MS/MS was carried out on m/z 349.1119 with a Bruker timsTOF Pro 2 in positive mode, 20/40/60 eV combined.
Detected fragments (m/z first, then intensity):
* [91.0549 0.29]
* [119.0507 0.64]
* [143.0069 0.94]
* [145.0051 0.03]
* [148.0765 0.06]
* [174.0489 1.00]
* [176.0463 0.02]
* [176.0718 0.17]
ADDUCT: [M+H]+
FORMULA: C18H18ClFN2O2
SMILES: Cc1cccc(C(=O)NCC(=O)N(C)Cc2c(F)cccc2Cl)c1
